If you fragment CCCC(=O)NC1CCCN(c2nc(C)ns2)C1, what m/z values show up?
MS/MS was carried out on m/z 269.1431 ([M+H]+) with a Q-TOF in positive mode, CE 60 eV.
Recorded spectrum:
#,m/e,Intensity [%]
1,74.0067,31
2,82.0658,44
3,84.0817,51
4,87.0019,47
5,108.0682,34
6,109.0762,69
7,114.0378,68
8,128.0283,100
